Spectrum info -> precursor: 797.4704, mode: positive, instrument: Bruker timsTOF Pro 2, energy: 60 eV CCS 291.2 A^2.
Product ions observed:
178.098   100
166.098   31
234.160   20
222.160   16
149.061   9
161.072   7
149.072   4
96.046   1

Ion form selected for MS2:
[2M+H]+
neutral_monoisotopic_mass:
398.2318
Write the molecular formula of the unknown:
C22H30N4O3
Number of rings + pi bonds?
10
What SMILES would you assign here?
COCc1ccc(C(=O)NCC2CC(=O)N(C(C)(C)C)C2c2cnn(C)c2)cc1
